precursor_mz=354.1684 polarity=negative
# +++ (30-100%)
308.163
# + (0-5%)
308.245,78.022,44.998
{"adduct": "[M+HCOO]-", "formula": "C16H19N7", "fragments": "308.163 C16H18N7-", "neutral_losses": "CH2O2 (formic acid from the adduct) to 308.163", "smiles": "c1cccc(CN2CCC(Nc3ccc4nnnn4n3)CC2)c1", "instrument": "Orbitrap ID-X", "collision_energy": "15% (normalized)"}
